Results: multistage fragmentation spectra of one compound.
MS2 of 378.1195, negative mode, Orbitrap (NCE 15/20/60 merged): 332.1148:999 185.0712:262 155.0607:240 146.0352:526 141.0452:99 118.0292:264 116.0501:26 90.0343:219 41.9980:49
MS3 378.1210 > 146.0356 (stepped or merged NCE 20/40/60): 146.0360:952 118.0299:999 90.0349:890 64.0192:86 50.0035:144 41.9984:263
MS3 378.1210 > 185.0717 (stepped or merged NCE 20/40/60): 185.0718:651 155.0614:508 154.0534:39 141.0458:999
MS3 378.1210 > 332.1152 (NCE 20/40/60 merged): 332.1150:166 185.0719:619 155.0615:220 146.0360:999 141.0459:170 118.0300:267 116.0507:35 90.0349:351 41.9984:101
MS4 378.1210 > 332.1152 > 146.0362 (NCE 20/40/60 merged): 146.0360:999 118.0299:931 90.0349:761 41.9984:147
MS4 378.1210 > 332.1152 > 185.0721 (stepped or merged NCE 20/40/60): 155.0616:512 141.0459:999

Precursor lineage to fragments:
C19H16N5O4- -(C12H12N2O3)-> C7H4N3O-
C19H16N5O4- -(C8H7N3O3)-> C11H9N2O-
C19H16N5O4- -(CH2O2)-> C18H14N5O2- -(C11H10N2O)-> C7H4N3O-
C19H16N5O4- -(CH2O2)-> C18H14N5O2- -(C7H5N3O)-> C11H9N2O-
{"adduct": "[M+HCOO]-", "formula": "C18H15N5O2", "smiles": "O=C(NCCn1nnc2ccccc2c1=O)c1c[nH]c2ccccc12"}
